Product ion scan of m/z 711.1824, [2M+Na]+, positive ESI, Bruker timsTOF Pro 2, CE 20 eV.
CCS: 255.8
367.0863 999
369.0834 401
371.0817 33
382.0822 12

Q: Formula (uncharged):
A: C15H21ClN2O3S
